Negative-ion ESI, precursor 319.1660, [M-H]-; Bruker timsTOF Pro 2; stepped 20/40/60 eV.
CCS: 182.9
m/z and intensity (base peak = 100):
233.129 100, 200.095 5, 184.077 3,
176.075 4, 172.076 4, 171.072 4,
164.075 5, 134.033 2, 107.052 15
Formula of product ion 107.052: C7H7O-. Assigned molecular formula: C17H24N2O4. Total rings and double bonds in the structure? 7. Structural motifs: ester; amide; phenol; methoxy; tertiary amine; benzene ring; piperazine. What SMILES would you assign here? COC(=O)CCN1CCN(C(=O)c2cccc(C)c2O)C(C)C1.
